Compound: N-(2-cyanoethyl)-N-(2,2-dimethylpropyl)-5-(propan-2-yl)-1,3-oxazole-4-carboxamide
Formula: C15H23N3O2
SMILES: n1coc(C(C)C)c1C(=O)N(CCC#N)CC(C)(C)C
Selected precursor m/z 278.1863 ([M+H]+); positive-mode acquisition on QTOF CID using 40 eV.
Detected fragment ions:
TALL [>30%]	138.056
MEDIUM [5-30%]	82.066 110.061
SHORT [<5%]	71.050 96.008
